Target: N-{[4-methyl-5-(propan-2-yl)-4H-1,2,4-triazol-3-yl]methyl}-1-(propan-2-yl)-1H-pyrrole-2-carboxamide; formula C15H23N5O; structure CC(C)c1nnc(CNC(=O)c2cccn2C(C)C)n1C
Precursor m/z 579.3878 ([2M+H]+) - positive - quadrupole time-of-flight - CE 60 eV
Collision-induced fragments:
94.0285 11 C5H4NO+
126.0998 3
136.0761 100 C8H10NO+
138.1039 5 C7H12N3+
181.1074 8 C8H13N4O+
290.1977 25 C15H24N5O+
